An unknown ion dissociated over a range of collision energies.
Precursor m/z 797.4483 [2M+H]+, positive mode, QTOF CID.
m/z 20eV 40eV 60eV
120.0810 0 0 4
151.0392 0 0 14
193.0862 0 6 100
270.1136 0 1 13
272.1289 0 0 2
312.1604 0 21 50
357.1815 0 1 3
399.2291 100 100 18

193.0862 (C11H13O3+) becomes the base peak at high energy, while 399.2291 (C23H31N2O4+) holds that role at low energy.
{"fragments": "399.2291 C23H31N2O4+, 312.1604 C19H22NO3+, 270.1136 C16H16NO3+, 193.0862 C11H13O3+, 151.0392 C8H7O3+", "formula": "C23H30N2O4", "smiles": "c1(OC)ccc(C(=O)Nc2cc(CN3CCOCC3)ccc2C)c(OC(C)C)c1", "name": "4-methoxy-N-{2-methyl-5-[(morpholin-4-yl)methyl]phenyl}-2-(propan-2-yloxy)benzamide"}
